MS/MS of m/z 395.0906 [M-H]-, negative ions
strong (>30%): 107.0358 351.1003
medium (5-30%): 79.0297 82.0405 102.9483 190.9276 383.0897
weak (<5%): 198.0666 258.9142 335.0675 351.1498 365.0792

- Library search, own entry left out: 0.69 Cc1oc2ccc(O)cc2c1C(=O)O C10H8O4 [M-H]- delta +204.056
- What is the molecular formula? C20H17ClN4O3
- Peak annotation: 383.0897 C19H16ClN4O3-; 351.1003 C19H16ClN4O-; 198.0666 C11H8N3O-; 82.0405 C3H4N3-; 79.0297 C4H3N2-
- Characteristic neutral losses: CO2 (carbon dioxide) to 351.1003
- Annotated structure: COc1ccc2c(c1)C(c1ccc(Cl)cc1)=NC(CC(=O)O)c1nnc(C)n1-2
- So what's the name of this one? I-BET762 carboxylic acid
- Instrument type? Orbitrap ID-X
- Energy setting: NCE 15/20/60 merged
